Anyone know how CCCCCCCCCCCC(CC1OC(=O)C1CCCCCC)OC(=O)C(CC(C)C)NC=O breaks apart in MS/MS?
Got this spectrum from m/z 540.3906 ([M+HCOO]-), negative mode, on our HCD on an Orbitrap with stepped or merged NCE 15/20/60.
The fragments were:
>30% | 140.0714 [C7H10NO2-]	158.0821 [C7H12NO3-]
5-30% | 44.9978 [CHO2-]	266.1769 [C15H24NO3-]	450.3970 [C28H52NO3-]	494.3858 [C29H52NO5-]
